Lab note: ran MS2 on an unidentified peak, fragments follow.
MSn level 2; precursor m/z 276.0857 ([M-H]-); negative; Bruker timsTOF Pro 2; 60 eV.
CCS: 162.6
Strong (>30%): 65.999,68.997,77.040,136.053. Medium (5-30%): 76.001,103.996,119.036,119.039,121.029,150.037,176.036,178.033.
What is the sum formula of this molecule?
C12H14F3NO3
2D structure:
COc1cc(C(=O)NCC(F)(F)F)cc(OC)c1C
